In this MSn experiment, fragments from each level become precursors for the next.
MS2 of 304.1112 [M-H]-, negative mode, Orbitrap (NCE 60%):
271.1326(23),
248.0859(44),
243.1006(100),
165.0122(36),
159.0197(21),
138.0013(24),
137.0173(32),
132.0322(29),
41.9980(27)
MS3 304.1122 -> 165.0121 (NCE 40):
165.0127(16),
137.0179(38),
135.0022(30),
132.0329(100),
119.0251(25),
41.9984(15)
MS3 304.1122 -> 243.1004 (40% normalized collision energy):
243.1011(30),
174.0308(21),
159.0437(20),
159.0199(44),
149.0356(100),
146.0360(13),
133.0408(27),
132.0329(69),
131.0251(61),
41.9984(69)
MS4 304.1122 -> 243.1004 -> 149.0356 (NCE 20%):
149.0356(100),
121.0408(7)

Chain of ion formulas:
C15H18N3O2S- -(C8H13NO)-> C7H5N2OS-
C15H18N3O2S- -(C2H5S)-> C13H13N3O2- -(C6H8N)-> C7H5N2O2-
Formula: C15H19N3O2S
Smiles: c1nc2c(cc1C(=O)NCC1(CC)CCC1)NC(=O)CS2
